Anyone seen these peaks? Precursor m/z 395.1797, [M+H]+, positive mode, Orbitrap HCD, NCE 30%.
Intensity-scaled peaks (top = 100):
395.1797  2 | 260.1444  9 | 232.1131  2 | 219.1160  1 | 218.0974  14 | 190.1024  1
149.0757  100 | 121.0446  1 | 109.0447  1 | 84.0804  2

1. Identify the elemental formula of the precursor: C20H28FN2O3S+
2. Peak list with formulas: 260.1444 C16H19FNO+; 218.0974 C13H13FNO+; 149.0757 C10H10F+
3. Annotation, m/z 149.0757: C10H10F+
4. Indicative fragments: 84.0804 = tetrahydropyridinium (piperidine type)
5. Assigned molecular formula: C20H27FN2O3S
6. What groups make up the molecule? amide; tertiary amine; benzene ring; piperidine; aryl fluoride
7. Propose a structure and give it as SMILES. O=C(N1CCC(N2CCS(=O)(=O)CC2)CC1)C1(c2cccc(F)c2)CCC1
